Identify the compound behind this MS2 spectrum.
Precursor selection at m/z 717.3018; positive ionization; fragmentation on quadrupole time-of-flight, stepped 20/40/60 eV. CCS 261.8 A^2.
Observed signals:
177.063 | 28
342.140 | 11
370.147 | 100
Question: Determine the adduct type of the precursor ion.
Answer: [2M+Na]+
Question: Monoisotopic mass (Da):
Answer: 347.1569
Question: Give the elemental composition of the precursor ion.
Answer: C28H40F6N10NaO4+
Question: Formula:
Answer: C14H20F3N5O2
Question: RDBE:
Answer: 6
Question: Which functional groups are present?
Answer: amide, trifluoromethyl
Question: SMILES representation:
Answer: CN(C)C(=O)Cn1cc(C(=O)N2CCCCCC2C(F)(F)F)nn1
